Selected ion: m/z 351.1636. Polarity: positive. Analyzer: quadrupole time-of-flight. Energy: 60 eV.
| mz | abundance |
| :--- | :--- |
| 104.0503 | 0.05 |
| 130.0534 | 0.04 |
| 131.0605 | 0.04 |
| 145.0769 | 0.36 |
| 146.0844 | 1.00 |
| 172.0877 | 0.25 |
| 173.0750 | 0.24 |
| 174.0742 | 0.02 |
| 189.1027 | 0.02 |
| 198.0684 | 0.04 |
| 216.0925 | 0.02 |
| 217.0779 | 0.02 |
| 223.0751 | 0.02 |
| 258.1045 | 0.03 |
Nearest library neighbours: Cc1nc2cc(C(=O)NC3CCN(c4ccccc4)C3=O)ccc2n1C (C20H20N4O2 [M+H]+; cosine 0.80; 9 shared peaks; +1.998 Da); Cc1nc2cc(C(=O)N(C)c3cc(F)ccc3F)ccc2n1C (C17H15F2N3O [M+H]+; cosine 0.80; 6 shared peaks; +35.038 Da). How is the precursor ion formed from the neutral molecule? [M+H]+. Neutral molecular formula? C17H20F2N4O2. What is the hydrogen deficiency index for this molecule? 9. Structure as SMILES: c1(C(=O)NC2(C(=O)N(C)C)CC(F)(F)C2)ccc2c(c1)nc(C)n2C.
